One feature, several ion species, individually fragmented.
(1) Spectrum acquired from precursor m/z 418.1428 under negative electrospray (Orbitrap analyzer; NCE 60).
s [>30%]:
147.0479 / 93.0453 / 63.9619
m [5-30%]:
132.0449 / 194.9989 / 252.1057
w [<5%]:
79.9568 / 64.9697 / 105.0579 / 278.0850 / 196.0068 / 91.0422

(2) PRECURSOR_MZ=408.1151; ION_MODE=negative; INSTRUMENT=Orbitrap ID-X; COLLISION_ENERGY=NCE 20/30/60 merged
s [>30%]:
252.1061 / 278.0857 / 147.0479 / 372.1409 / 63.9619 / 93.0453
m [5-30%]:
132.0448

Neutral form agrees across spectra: 373.1446 from 418.1428 as [M+HCOO]-, 373.1457 from 408.1151 as [M+Cl]-.
Question: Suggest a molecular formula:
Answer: C19H23N3O3S
Question: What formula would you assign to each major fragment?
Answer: from the [M+Cl]- precursor, 278.0857 C14H16NO3S-, 252.1061 C13H18NO2S-, 147.0479 C6H11O2S-, 93.0453 C5H5N2-, 63.9619 O2S-
Question: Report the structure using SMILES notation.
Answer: C1(S(=O)(=O)Cc2cccc(NC(=O)Nc3cccnc3)c2)CCCCC1
